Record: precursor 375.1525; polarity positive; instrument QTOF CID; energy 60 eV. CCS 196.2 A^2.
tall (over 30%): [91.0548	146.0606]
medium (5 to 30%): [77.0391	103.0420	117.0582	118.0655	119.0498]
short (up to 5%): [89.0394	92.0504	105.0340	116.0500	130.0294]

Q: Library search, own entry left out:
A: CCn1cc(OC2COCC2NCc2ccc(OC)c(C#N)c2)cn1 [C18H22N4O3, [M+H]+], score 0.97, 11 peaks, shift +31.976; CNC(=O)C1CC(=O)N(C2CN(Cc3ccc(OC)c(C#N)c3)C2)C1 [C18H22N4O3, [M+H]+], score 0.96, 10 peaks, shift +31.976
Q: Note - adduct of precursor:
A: [M+H]+
Q: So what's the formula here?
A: C20H20F2N2O3
Q: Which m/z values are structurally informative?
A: 77.0391 = phenyl
Q: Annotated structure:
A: COc1ccc(CN2CCOC(c3cccc(OC(F)F)c3)C2)cc1C#N
